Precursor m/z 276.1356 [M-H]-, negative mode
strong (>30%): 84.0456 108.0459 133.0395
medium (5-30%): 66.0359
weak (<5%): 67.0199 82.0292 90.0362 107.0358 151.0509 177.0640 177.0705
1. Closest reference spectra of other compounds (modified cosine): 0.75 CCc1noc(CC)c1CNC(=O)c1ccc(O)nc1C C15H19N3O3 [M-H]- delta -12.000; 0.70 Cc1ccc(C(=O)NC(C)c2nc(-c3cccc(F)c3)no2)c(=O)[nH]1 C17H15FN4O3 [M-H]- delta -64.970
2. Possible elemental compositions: C14H19N3O3 (+0.8 ppm), C12H21F2N3S (+1.6 ppm), C9H20ClN7O (+3.9 ppm), C9H19F4N3O2 (+5.5 ppm), C14H22ClF2N (+7.2 ppm); 12 CHNOPSFCl formulas within 10 ppm
3. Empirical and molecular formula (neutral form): C14H19N3O3
4. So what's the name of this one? 6-methyl-2-oxo-N-[1-(2-oxopyrrolidin-1-yl)propan-2-yl]-1,2-dihydropyridine-3-carboxamide
5. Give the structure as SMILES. Cc1ccc(C(=O)NC(C)CN2CCCC2=O)c(=O)[nH]1
6. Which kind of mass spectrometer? Bruker timsTOF Pro 2
7. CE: 60 eV
8. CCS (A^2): 168.2
